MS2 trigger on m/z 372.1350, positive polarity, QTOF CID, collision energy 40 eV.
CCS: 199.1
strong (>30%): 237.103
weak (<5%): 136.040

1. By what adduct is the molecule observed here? [M+H]+
2. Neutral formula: C22H17N3O3
3. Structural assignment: c1ccc2c(Oc3ccc(NC(=O)c4ccc(C)[nH]c4=O)cc3)ccnc2c1
4. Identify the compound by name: 6-methyl-2-oxo-N-[4-(quinolin-4-yloxy)phenyl]-1,2-dihydropyridine-3-carboxamide
